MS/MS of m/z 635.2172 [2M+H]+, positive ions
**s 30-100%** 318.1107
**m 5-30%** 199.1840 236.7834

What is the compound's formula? C15H16ClN5O. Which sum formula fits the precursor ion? C30H33Cl2N10O2+. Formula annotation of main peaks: 318.1107 C15H17ClN5O+. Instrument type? Bruker timsTOF Pro 2. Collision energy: 20 eV. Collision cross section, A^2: 229.6.
